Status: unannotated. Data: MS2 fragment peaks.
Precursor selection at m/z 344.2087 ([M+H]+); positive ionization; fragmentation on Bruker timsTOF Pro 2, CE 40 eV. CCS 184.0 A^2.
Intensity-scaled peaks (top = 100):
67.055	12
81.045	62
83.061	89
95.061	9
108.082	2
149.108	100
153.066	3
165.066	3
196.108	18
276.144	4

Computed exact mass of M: 343.2008. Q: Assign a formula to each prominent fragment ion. 149.108 C9H13N2+; 83.061 C4H7N2+; 81.045 C4H5N2+. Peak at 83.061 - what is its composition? C4H7N2+. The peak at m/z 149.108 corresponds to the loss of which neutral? C9H13N3O2. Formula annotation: C18H25N5O2. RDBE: 9. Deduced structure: Cc1nnc(C23COCC2CN(Cc2ccnn2C2CCCC2)C3)o1.
